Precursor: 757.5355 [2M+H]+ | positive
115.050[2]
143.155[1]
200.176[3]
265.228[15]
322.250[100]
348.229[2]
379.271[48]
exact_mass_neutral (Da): 378.2631. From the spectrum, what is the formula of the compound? C20H34N4O3. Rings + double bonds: 6. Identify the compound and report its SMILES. CNC(=O)NCC(=O)NCC1CCC(CNC(=O)C2CCC3CC3C2)CC1. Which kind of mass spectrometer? Bruker timsTOF Pro 2. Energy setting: 40 eV. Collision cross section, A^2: 271.9.
